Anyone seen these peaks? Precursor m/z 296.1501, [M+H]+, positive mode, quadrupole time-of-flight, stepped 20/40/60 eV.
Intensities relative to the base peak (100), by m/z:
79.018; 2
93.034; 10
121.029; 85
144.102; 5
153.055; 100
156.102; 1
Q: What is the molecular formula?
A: C15H21NO5
Q: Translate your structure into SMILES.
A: COC(=O)c1cc(CN(C)C(=O)C2(CO)CCC2)oc1C
